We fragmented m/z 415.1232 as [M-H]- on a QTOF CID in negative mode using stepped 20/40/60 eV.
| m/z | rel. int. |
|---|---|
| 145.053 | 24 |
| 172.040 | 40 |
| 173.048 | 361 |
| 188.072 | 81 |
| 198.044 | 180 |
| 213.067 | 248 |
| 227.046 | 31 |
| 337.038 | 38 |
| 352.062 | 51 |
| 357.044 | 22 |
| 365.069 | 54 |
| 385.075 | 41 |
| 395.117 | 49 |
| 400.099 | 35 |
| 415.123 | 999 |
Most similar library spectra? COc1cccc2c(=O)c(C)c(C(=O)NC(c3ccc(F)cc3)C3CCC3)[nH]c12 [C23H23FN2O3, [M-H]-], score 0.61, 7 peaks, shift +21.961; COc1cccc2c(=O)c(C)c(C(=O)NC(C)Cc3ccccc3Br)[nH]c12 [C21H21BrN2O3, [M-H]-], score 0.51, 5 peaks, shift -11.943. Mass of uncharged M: 416.1303. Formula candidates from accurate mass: C22H22ClFN2O3 (+0.4 ppm), C19H20N4O7 (-6.5 ppm), C20H23F3O4S (+8.6 ppm); 207 CHNOPSFCl formulas within 10 ppm. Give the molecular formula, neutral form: C22H22ClFN2O3. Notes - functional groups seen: amide, methoxy, benzene ring, pyridine, aryl fluoride, aryl chloride. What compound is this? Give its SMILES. COc1cccc2c(=O)c(C)c(C(=O)NC(c3ccc(Cl)cc3F)C(C)C)[nH]c12.
